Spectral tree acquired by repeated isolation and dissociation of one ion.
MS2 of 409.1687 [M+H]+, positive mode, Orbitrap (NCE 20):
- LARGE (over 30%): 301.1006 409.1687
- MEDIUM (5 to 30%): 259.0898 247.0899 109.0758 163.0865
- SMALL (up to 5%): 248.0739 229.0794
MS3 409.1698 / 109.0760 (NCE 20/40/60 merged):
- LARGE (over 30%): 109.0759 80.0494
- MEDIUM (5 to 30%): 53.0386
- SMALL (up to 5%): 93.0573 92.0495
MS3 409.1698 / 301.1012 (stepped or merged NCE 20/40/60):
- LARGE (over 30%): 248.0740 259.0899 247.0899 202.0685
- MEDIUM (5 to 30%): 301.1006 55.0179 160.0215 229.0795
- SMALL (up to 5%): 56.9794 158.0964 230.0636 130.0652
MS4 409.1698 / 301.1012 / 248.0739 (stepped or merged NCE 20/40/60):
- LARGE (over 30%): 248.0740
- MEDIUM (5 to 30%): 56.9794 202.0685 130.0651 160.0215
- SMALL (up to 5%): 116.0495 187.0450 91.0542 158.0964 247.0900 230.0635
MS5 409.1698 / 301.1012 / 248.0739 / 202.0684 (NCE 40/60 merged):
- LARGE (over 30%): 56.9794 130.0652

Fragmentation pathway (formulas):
C22H25N4O2S+, minus C16H16N2O2S gives C6H9N2+
C22H25N4O2S+, minus C6H8N2 gives C16H17N2O2S+, minus C3H3N gives C13H14NO2S+, minus CH2O2 gives C12H12NS+
Formula: C22H24N4O2S
Smiles: CC(C)c1ccc(-c2nc(C(=O)NCCC(=O)NCc3cccnc3)cs2)cc1
